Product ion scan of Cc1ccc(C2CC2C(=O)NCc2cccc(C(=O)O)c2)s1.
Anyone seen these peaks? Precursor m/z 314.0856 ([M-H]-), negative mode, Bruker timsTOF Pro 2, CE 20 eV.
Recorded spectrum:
96.003=10 C5H4S-
137.043=46 C8H9S-
172.077=14 C11H10NO-
179.042=9 C9H9NOS-
236.108=12
270.096=50 C16H16NOS-
314.085=100 C17H16NO3S-
